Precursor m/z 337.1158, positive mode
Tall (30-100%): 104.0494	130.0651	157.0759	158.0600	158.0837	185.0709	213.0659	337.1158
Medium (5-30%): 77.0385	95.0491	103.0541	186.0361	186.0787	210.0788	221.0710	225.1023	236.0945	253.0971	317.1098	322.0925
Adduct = [M+H]+
Neutral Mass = 336.1086
Formula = C17H15F3N2O2
Groups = amide, methoxy, benzene ring, pyridine, trifluoromethyl
Smiles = COc1ccc(-c2cccnc2)cc1NC(=O)C1(C(F)(F)F)CC1
Instrument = Orbitrap ID-X, MSn scans merged into one pseudo-MS2
Collision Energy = stepped or merged NCE 20/40/45/60
